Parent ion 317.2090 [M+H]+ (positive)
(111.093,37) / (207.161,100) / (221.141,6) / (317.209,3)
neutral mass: 316.2012
formula: C16H24N6O
precursor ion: C16H25N6O+
fragments: 221.141 C11H17N4O+; 207.161 C11H19N4+; 111.093 C6H11N2+
smiles: CN1CCN(CCc2ccnn2C)CC1c1nc(C2CC2)no1
instrument: Bruker timsTOF Pro 2
collision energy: 20 eV
ccs: 170.9
